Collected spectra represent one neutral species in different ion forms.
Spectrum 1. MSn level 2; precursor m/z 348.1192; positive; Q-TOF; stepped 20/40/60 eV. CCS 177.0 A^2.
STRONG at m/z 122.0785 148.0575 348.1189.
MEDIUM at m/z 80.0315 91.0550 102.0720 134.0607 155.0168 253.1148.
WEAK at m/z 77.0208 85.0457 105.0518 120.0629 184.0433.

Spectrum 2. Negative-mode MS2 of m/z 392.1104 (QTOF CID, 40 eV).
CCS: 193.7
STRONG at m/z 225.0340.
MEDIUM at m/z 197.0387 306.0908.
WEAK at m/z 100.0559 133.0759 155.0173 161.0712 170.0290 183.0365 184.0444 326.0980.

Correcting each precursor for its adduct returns 347.1119 from 348.1192 as [M+H]+, 347.1122 from 392.1104 as [M+HCOO]-.
{"formula": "C14H19F2N3O3S", "fragments": "from the [M+H]+ precursor, 253.1148 C13H15F2N2O+, 148.0575 C6H8F2NO+, 122.0785 C5H10F2N+, 102.0720 C5H9FN+, 80.0315 C2H4F2N+", "name": "(2S)-2-(difluoromethyl)-N-{[3-(methylsulfamoyl)phenyl]methyl}pyrrolidine-1-carboxamide", "smiles": "CNS(=O)(=O)c1cccc(CNC(=O)N2CCCC2C(F)F)c1"}
